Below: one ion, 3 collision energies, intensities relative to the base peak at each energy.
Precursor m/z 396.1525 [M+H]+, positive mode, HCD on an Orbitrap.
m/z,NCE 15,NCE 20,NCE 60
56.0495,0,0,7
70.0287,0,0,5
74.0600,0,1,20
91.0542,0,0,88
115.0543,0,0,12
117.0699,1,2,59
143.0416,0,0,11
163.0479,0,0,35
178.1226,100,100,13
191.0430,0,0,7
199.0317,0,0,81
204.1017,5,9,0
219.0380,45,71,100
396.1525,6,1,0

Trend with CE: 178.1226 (C11H16NO+) dominant early, 219.0380 (C8H6F3N2O2+) dominant late.
- Base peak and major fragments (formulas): 219.0380 C8H6F3N2O2+, 199.0317 C8H5F2N2O2+, 178.1226 C11H16NO+, 163.0479 C6H6F3N2+, 143.0416 C6H5F2N2+, 117.0699 C9H9+, 115.0543 C9H7+, 91.0542 C7H7+
- Top-ranked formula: C19H20F3N3O3
- Which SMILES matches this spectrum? N1(C(=O)Nc2cccn(CC(F)(F)F)c2=O)CCOC(Cc2ccccc2)C1
